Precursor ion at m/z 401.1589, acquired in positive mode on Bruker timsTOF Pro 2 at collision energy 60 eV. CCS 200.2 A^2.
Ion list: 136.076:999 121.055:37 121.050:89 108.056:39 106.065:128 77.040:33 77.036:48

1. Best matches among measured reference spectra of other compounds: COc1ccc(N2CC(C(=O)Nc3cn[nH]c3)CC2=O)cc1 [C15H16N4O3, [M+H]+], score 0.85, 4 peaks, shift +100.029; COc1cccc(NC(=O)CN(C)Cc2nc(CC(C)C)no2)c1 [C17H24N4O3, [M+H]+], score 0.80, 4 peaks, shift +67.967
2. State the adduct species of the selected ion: [M+Na]+
3. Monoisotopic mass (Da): 378.1692
4. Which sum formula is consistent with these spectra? C21H22N4O3
5. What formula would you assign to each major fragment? 136.076 C8H10NO+; 108.056 C5H6N3+; 106.065 C7H8N+; 77.040 C6H5+
6. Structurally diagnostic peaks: 77.040 = phenyl
7. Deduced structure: c1(CN(CC(=O)Nc2cccc(OC)c2)c2ccccc2)nc(C2CC2)no1
